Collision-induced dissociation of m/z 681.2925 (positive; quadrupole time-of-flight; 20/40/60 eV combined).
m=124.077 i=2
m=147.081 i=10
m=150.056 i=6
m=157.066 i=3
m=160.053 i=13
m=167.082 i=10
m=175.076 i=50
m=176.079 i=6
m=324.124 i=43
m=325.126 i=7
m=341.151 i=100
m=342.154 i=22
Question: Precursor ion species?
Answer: [2M+H]+
Question: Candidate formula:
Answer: C19H20N2O4
Question: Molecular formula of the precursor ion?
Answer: C38H41N4O8+
Question: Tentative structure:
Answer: c1(OC)ccc(C2CC2C(=O)Nc2cc(C(N)=O)ccc2OC)cc1
Question: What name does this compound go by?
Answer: 4-methoxy-3-[2-(4-methoxyphenyl)cyclopropaneamido]benzamide
